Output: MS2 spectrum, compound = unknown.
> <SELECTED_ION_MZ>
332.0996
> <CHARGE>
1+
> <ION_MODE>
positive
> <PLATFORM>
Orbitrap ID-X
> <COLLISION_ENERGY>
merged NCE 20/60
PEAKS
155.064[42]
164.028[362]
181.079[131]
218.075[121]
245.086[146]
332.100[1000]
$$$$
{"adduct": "[M+H]+", "formula": "C15H17N5S2", "smiles": "CCc1nnc(C2CCN(c3ncnc4ccsc34)CC2)s1"}
